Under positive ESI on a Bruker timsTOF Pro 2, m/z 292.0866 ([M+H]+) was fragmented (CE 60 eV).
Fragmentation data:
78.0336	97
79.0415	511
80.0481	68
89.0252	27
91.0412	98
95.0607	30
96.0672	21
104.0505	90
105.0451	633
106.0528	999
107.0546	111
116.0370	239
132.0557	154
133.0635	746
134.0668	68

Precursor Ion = C12H14N5O2S+
Formula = C12H13N5O2S
Rdbe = 9
Smiles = Cc1nn(C)cc1S(=O)(=O)Nc1cccc2[nH]ncc12
Name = N-(1H-indazol-4-yl)-1,3-dimethyl-1H-pyrazole-4-sulfonamide
